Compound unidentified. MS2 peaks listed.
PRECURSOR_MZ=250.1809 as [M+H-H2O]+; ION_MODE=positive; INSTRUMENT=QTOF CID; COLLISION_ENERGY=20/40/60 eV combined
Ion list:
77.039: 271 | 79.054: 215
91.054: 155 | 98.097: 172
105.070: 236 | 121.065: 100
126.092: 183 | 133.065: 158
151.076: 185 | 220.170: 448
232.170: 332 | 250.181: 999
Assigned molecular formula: C15H25NO3. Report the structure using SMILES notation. C1(O)(C2(C(=O)N3CCCCCC3)CC2)CCOCC1.
